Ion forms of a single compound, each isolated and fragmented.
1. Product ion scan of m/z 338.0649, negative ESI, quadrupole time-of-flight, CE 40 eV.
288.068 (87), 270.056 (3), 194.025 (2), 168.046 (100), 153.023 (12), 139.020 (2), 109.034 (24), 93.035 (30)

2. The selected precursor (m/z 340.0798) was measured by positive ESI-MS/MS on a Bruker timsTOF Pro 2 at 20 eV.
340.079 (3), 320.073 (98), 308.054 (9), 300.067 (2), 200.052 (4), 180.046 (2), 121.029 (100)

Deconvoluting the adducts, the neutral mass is 339.0722 from 338.0649 as [M-H]-, 339.0725 from 340.0798 as [M+H]+.
{"formula": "C16H12F3NO4", "fragments": "from the [M+H]+ precursor, 320.073 C16H12F2NO4+, 308.054 C15H9F3NO3+, 121.029 C7H5O2+", "smiles": "COC(=O)c1cc(NC(=O)c2ccccc2OC(F)F)ccc1F", "name": "methyl 5-[2-(difluoromethoxy)benzamido]-2-fluorobenzoate"}
